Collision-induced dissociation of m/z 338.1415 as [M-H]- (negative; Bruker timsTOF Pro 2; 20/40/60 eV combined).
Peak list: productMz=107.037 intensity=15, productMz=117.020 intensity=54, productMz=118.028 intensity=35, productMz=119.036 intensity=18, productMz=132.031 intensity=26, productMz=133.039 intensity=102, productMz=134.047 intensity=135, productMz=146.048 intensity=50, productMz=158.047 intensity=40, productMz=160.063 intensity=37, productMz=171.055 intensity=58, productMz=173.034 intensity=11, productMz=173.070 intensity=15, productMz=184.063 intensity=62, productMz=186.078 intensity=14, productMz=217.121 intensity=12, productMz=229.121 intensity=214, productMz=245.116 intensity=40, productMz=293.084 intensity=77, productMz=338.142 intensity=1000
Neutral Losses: C2H7N (dimethylamine or ethylamine) to 293.084
Formula: C13H21N7O2S
Smiles: CN(C)S(=O)(=O)N1CCCCC1CNc1ncnc2nc[nH]c12
